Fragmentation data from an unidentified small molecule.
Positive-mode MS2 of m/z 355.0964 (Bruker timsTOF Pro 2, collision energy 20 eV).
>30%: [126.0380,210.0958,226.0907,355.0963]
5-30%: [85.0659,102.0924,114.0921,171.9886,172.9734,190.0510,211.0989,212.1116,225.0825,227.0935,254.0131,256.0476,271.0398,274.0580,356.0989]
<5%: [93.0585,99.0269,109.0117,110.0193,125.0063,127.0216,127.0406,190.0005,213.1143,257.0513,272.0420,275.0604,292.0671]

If [M+H]+ is correct, the neutral compound is 355.0964 - 1.0073 = 354.0891 Da.
128 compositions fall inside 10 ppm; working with C13H20F2N2O3S2 (+2.2 ppm; RDBE 4).
Peak-by-peak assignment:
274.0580 C11H16NO3S2+, loss of C2H5F2N
271.0398 C8H13F2N2O2S2+, loss of C5H8O
254.0131 C8H10F2NO2S2+, loss of C5H11NO
171.9886 C6H6NOS2+, loss of C7H15F2NO2
114.0921 C6H12NO+, loss of C7H9F2NO2S2
102.0924 C5H12NO+, loss of C8H9F2NO2S2
85.0659 C5H9O+, loss of C8H12F2N2O2S2
Proposed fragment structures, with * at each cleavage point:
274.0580 *S(=O)(=O)c1ccc(CCNC(=O)C(C)(C)C)s1
271.0398 *NCCc1ccc(S(=O)(=O)NCC(F)F)s1
254.0131 *CCc1ccc(S(=O)(=O)NCC(F)F)s1
114.0921 *CNC(=O)C(C)(C)C
Spectrum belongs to N-(2-{5-[(2,2-difluoroethyl)sulfamoyl]thiophen-2-yl}ethyl)-2,2-dimethylpropanamide (C13H20F2N2O3S2); structure given as CC(C)(C)C(=O)NCCc1ccc(S(=O)(=O)NCC(F)F)s1.
